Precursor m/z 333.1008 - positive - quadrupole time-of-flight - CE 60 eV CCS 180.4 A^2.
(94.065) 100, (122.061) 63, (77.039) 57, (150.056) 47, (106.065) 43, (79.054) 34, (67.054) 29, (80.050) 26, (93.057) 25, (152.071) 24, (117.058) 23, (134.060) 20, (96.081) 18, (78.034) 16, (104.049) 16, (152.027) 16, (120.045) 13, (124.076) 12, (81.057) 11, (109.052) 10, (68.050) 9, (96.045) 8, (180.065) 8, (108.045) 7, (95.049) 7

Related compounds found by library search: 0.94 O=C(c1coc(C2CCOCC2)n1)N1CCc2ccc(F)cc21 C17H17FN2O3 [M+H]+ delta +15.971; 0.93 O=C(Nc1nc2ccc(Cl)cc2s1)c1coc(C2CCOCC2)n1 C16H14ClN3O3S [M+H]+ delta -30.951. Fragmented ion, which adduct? [M+H]+. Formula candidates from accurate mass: C18H12F4N2 (-0.4 ppm), C17H17ClN2O3 (+2.3 ppm), C12H17FN4O4S (-5.8 ppm); 83 CHNOPSFCl formulas within 10 ppm. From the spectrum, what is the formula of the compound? C17H17ClN2O3. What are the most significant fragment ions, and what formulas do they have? 150.056 C8H8NO2+; 122.061 C7H8NO+; 106.065 C7H8N+; 94.065 C6H8N+; 77.039 C6H5+. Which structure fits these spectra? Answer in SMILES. C1CC(c2nc(C(=O)N3CCc4cc(Cl)ccc43)co2)CCO1.
